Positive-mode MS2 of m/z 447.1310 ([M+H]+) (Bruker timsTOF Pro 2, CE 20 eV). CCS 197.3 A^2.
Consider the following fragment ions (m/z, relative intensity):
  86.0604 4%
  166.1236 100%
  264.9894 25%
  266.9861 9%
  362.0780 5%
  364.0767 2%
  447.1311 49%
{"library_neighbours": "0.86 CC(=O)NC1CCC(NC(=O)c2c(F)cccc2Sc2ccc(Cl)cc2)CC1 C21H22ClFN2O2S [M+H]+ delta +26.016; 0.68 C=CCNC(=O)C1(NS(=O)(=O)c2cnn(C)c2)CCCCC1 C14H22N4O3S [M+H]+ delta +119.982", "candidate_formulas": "C23H24ClFN2O2S (+1.4 ppm), C18H25Cl2FN6S (+3.3 ppm), C18H27ClN4O3S2 (+5.4 ppm); 305 CHNOPSFCl formulas within 10 ppm", "formula": "C23H24ClFN2O2S", "groups": "amide, lactam, benzene ring, aryl fluoride, aryl chloride", "smiles": "O=C(NC1CCC(N2CCCC2=O)CC1)c1c(F)cccc1Sc1ccc(Cl)cc1"}
